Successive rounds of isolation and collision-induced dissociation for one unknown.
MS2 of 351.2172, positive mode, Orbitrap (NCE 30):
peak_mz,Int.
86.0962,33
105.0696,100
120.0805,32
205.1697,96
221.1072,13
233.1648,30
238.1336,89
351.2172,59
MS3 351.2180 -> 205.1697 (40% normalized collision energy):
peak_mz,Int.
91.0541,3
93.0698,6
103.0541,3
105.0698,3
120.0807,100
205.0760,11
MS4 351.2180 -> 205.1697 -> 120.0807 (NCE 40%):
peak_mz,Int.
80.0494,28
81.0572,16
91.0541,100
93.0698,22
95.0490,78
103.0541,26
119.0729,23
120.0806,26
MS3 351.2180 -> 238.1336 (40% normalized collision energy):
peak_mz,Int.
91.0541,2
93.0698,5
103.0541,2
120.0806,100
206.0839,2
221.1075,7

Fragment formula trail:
C21H27N4O+ -(C8H6N2O)-> C13H21N2+ -(C5H11N)-> C8H10N+
C21H27N4O+ -(C6H11NO)-> C15H16N3+
Adduct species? [M+H]+
Formula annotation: C21H26N4O
Can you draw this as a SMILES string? C(=O)(NCc1cccc(Cn2cnc3ccccc32)c1)C(N)C(C)(C)C
